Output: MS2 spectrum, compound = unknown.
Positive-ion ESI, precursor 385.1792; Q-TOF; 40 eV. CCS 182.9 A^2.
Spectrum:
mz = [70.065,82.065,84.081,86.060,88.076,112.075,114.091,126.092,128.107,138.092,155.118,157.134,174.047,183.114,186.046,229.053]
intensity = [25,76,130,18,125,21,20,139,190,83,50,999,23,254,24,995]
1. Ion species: [M+H]+
2. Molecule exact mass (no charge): 384.1710
3. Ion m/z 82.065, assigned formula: C5H8N+
4. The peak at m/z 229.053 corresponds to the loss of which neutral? C8H16N2O
5. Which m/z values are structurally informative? 84.081 = tetrahydropyridinium (piperidine type)
6. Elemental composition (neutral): C19H21FN6O2
7. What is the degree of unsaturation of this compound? 12
8. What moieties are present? tertiary amine; nitrile; urea; benzene ring; piperidine; morpholine; pyrazole
9. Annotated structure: CN1CCOC2CCN(C(=O)Nc3ccn(-c4cccc(F)c4C#N)n3)CC21
